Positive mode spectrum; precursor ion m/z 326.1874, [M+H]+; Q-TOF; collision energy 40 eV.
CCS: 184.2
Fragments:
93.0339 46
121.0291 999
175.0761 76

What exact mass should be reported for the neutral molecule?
325.1790
Precursor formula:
C19H24N3O2+
Assign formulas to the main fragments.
175.0761 C11H11O2+; 121.0291 C7H5O2+; 93.0339 C6H5O+
What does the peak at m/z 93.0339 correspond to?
C6H5O+
Fragment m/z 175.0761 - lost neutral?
C8H13N3
Which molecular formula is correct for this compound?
C19H23N3O2
Double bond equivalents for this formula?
10
What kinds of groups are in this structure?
amide, benzene ring, piperidine, pyrazole
Annotation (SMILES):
O=C(c1ccc(OCC2CC2)cc1)N1CCCC(c2ccn[nH]2)C1
